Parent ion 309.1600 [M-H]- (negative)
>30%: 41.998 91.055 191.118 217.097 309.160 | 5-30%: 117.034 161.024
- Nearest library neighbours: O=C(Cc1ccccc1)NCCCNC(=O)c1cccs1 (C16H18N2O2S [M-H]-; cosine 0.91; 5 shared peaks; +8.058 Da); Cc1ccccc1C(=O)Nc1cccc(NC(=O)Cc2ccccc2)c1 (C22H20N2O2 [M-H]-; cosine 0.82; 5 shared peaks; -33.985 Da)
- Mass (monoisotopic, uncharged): 310.1681
- Which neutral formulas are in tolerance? C19H22N2O2 (-2.7 ppm), C12H27N2O5P (+4.9 ppm), C12H22N8S (-5.0 ppm); 13 CHNOPSFCl formulas within 5 ppm
- Anyone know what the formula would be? C19H22N2O2
- Any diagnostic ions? 41.998 = cyanate
- What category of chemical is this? Benzenoids > Benzene and substituted derivatives
- Molecular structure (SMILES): O=C(Cc1ccccc1)NCCCNC(=O)Cc1ccccc1
- Exam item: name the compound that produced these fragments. N,N'-propane-1,3-diylbis(2-phenylacetamide)
- Instrument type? Orbitrap ID-X
- CE: merged NCE 20/30/60
